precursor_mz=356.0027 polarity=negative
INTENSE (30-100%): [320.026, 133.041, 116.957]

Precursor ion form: [M+Cl]-. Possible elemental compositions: C14H12ClN3O2S (-1.8 ppm), C8H11ClF3N3O5 (-2.0 ppm), C11H7N5O7 (-3.9 ppm), C10H15Cl2F2NO4 (-4.1 ppm); 39 CHNOPSFCl formulas within 5 ppm. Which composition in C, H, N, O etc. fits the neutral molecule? C14H12ClN3O2S. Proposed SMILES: O=C(NCCn1cc(-c2ccoc2)cn1)c1ccc(Cl)s1. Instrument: Orbitrap ID-X. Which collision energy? merged NCE 15/20/60.
